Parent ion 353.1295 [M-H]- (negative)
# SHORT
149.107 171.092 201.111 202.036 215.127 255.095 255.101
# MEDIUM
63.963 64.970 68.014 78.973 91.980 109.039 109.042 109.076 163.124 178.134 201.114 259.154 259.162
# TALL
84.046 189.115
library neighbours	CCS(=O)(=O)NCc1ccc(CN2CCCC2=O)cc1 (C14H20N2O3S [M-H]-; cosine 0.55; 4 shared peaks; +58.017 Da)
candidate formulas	C15H22N4O4S (+1.7 ppm), C14H24ClF5O2 (-4.9 ppm), C22H23ClO2 (-5.3 ppm), C10H20F2N8O2S (-8.5 ppm); 77 CHNOPSFCl formulas within 10 ppm
formula	C15H22N4O4S
precursor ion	C15H21N4O4S-
smiles	Cc1nn(C)c(C)c1C1OCCC1CNS(=O)(=O)Cc1ccon1
instrument	Bruker timsTOF Pro 2
collision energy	40 eV
ccs	182.7
